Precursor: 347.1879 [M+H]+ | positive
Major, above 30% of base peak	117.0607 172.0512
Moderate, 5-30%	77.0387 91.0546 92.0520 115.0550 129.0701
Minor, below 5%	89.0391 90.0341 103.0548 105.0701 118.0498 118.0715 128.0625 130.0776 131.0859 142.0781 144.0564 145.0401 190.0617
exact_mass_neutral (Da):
346.1794
Empirical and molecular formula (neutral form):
C21H22N4O
Major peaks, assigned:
172.0512 C9H6N3O+, 129.0701 C10H9+, 115.0550 C9H7+, 91.0546 C7H7+, 77.0387 C6H5+
Structure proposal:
CC1(C)CC(c2ccccc2)CN1C(=O)c1ncn(-c2ccccc2)n1
MS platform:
Bruker timsTOF Pro 2
Collision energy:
60 eV
Collision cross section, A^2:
187.7
